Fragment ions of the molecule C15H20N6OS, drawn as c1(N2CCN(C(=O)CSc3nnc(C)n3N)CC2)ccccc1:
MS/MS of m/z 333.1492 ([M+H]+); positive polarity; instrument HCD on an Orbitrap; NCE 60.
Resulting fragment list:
Tall [> 30 %]: 69.0443, 143.0382, 171.0331
Medium [5–30 %]: 42.0336, 56.0493, 99.0662, 120.0804, 132.0805
